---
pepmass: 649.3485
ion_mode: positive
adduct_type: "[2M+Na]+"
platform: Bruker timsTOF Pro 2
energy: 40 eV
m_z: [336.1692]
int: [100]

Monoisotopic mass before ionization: 313.1790
What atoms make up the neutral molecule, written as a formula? C18H23N3O2
What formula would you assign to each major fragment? 336.1692 C18H23N3NaO2+
